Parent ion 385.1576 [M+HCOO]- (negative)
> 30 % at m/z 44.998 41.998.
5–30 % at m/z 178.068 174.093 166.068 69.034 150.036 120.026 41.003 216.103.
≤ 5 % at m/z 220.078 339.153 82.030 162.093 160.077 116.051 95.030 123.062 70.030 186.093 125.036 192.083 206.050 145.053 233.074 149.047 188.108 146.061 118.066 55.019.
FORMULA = C20H21FN2O2
FRAGMENTS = 178.068 C10H9FNO-; 174.093 C11H12NO-; 166.068 C9H9FNO-; 69.034 C4H5O-; 41.998 CNO-
SMILES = Cc1ccc(CN2CC(C(=O)CNc3ccc(F)cc3)CC2=O)cc1
INSTRUMENT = Orbitrap ID-X
COLLISION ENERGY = NCE 60%
